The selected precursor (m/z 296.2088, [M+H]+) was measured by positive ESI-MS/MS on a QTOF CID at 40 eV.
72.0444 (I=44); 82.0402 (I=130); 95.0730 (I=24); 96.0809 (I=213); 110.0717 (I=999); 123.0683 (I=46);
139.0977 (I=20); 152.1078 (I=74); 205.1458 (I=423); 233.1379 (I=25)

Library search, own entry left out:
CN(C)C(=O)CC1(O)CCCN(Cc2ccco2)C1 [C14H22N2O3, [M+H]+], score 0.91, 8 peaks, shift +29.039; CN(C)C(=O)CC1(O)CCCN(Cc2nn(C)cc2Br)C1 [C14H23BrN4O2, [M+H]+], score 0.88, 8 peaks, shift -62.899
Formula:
C14H25N5O2
m/z 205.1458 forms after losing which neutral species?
C3H9NO2
Number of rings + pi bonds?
5
Which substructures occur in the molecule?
amide, alcohol, tertiary amine, piperidine
Structure, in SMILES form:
CCn1ncc(CN2CCCC(O)(CC(=O)N(C)C)C2)n1
